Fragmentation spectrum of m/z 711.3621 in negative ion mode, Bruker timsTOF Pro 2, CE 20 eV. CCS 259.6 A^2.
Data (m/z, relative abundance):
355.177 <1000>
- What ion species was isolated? [2M-H]-
- Based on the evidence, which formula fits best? C19H24N4O3
- Note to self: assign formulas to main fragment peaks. 355.177 C19H23N4O3-
- What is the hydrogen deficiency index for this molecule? 10
